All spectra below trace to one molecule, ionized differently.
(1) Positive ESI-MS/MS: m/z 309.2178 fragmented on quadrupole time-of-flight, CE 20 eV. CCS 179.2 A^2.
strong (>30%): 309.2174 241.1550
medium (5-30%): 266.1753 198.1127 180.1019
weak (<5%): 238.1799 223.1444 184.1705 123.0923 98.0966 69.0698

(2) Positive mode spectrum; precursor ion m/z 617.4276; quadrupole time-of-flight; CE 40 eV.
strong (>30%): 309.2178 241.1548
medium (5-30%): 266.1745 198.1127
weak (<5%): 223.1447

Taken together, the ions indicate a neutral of 308.2105 from 309.2178 as [M+H]+; 308.2102 from 617.4276 as [2M+H]+.
{"formula": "C17H28N2O3", "fragments": "from the [M+H]+ precursor, 266.1753 C15H24NO3+, 241.1550 C12H21N2O3+, 223.1444 C12H19N2O2+, 198.1127 C10H16NO3+, 180.1019 C10H14NO2+", "name": "4-{4-[(cyclopentyloxy)methyl]piperidine-1-carbonyl}-1-methylpyrrolidin-2-one", "smiles": "CN1CC(C(=O)N2CCC(COC3CCCC3)CC2)CC1=O"}
